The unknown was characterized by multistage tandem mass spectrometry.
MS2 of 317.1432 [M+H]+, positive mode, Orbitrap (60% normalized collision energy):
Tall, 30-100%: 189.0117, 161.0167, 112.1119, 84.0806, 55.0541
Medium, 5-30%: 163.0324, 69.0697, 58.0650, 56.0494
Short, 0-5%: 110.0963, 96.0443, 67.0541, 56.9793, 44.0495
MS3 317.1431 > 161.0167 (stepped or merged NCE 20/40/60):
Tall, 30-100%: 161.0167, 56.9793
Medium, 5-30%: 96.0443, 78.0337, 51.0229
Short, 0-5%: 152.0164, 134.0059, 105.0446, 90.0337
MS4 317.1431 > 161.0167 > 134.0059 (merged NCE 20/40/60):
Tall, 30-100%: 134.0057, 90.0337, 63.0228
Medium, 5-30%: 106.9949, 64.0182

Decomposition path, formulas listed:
C16H21N4OS+ -(C8H16N2O)-> C8H5N2S+ -(CHN)-> C7H4NS+
FORMULA	C16H20N4OS
SMILES	CCN1CCC(NC(=O)c2cnc(-c3ccccn3)s2)CC1
